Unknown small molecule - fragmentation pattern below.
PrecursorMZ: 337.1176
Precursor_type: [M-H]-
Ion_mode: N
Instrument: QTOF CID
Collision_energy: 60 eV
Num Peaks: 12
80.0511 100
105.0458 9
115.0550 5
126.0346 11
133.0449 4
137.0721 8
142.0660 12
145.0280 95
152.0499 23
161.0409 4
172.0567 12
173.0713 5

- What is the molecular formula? C17H17F3N2O2
- Structure, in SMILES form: [nH]1ccc(C)c1C(=O)N1CC(O)CC1c1ccccc1C(F)(F)F
